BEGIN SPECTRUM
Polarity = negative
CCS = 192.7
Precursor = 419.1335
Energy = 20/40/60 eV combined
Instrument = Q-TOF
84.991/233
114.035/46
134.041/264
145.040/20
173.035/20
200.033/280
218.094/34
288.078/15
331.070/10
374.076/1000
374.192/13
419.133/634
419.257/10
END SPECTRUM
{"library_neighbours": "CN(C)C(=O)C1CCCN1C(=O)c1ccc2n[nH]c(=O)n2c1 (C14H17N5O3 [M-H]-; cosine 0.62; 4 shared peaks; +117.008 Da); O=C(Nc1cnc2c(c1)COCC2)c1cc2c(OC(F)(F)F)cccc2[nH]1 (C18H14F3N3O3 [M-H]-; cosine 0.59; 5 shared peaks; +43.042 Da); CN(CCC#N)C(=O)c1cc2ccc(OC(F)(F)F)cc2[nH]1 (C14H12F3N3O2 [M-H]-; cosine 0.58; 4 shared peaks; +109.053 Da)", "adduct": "[M-H]-", "neutral_mass": "420.1409", "candidate_formulas": "C20H19F3N4O3 (-0.4 ppm), C24H27Cl2FO (-3.6 ppm), C13H30FN4O4PS2 (-5.3 ppm); 197 CHNOPSFCl formulas within 10 ppm", "formula": "C20H19F3N4O3", "fragments": "374.076 C18H11F3N3O3-, 218.094 C11H12N3O2-, 200.033 C9H5F3NO-, 114.035 C8H4N-, 84.991 CF3O-", "neutral_losses": "C2H7N (dimethylamine or ethylamine) to 374.076", "smiles": "CN(C)C(=O)Nc1cccc(CNC(=O)c2cc3c(OC(F)(F)F)cccc3[nH]2)c1", "name": "N-({3-[(dimethylcarbamoyl)amino]phenyl}methyl)-4-(trifluoromethoxy)-1H-indole-2-carboxamide"}
